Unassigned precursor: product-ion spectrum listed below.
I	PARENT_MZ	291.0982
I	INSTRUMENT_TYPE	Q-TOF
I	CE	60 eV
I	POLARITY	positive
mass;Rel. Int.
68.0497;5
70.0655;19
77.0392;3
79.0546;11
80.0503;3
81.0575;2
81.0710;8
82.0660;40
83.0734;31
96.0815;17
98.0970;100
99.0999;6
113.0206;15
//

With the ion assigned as [M+H]+, the free molecule has mass 291.0982 - 1.0073 = 290.0909.
formula_candidates=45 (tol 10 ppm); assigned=C12H16F2N2O2S; error=+3.0 ppm; rdbe=5
Given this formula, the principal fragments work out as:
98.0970 C6H12N+, loss of C6H5F2NO2S
96.0815 C6H10N+, loss of C6H7F2NO2S
83.0734 C5H9N+, loss of C7H8F2NO2S
82.0660 C5H8N+, loss of C7H9F2NO2S
70.0655 C4H8N+, loss of C8H9F2NO2S
Everything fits CC1NCCCC1NS(=O)(=O)c1ccc(F)c(F)c1, a C12H16F2N2O2S molecule.
Can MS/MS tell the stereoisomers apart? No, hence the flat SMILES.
